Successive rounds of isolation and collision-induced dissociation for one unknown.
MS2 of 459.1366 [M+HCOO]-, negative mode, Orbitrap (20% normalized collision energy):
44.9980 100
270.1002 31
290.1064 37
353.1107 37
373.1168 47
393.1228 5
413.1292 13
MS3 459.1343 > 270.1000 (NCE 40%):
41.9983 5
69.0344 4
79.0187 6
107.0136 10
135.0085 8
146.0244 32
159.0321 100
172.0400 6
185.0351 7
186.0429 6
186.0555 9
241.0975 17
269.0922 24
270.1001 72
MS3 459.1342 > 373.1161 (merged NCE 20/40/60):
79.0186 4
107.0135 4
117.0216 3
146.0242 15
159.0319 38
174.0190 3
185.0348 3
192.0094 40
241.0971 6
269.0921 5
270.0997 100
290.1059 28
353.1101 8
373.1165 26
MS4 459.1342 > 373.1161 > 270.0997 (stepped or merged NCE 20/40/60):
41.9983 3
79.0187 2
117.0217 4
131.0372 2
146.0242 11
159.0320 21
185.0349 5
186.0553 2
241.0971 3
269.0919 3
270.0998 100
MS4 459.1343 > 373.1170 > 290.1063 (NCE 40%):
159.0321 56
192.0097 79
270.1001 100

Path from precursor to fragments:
C18H21F6N2O5- -(CH4F2O2)-> C17H17F4N2O3- -(C2H2F3)-> C15H15FN2O3-
From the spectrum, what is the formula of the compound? C17H20F6N2O3
Ontology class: Benzenoids > Benzene and substituted derivatives > Benzoic acids and derivatives
SMILES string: O=C(NCC1CCCCN1)c1cc(OCC(F)(F)F)ccc1OCC(F)(F)F
Exam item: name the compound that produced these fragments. flecainide
